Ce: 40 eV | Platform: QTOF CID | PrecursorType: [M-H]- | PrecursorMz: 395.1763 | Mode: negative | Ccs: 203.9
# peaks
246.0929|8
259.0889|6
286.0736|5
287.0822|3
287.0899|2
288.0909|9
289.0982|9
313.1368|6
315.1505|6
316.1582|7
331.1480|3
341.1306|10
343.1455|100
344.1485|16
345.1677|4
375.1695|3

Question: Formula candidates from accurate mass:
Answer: C13H29ClN8O2S (+3.3 ppm), C23H25FN2O3 (-3.4 ppm), C18H28F4N2OS (-5.7 ppm); 93 CHNOPSFCl formulas within 10 ppm
Question: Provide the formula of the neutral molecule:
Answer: C23H25FN2O3
Question: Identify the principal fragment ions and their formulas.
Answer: 343.1455 C22H19N2O2-, 341.1306 C19H18FN2O3-, 289.0982 C18H13N2O2-, 288.0909 C18H12N2O2-, 246.0929 C17H12NO-
Question: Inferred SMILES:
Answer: COC(C)(C(=O)Nc1ccc2c(c1)CCC(=O)N2CC1CC1)c1ccccc1F
Question: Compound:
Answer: N-[1-(cyclopropylmethyl)-2-oxo-1,2,3,4-tetrahydroquinolin-6-yl]-2-(2-fluorophenyl)-2-methoxypropanamide
